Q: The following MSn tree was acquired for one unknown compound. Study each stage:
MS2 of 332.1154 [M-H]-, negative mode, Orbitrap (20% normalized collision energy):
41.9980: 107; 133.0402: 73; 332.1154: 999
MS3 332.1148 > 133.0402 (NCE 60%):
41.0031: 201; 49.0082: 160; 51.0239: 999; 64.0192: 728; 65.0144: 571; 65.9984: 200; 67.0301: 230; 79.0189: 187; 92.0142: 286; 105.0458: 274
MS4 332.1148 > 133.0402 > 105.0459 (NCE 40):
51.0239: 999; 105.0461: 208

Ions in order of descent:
C18H14N5O2- -(C11H9N3O)-> C7H5N2O- -(CO)-> C6H5N2-
Molecular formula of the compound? C18H15N5O2
Enter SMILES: Cc1ccn(-c2cccc(NC(=O)c3cc(-c4ccoc4)n[nH]3)c2)n1
